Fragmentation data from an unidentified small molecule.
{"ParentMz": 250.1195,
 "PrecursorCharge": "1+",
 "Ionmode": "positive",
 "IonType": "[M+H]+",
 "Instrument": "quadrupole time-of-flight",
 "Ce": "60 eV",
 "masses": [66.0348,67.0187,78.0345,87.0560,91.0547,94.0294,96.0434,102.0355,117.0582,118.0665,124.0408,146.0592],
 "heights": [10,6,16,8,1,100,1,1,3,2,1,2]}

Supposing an [M+H]+ ion, M works out to 250.1195 - 1.0073 = 249.1122 Da.
Candidates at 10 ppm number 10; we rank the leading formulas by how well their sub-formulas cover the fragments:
C12H15N3O3 +3.5 ppm, 100%
C9H16FN3O4 -1.0 ppm, 98%
C10H12FN7 -6.4 ppm, 90%
C7H15F4N3O2 +8.8 ppm, 88%
C12H15F4N -7.4 ppm, 19%
Rather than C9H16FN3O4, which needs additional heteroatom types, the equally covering C12H15N3O3 is selected (+3.5 ppm, RDBE 7).
Can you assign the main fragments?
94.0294 C5H4NO+, loss of C7H12N2O2
87.0560 C3H7N2O+, loss of C9H9NO2
78.0345 C5H4N+, loss of C7H12N2O3
66.0348 C4H4N+, loss of C8H12N2O3
Identified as 2-[3-(methoxymethyl)-1,2,4-oxadiazol-5-yl]-3-(propan-2-yloxy)pyridine (C12H15N3O3); SMILES: COCc1noc(-c2ncccc2OC(C)C)n1
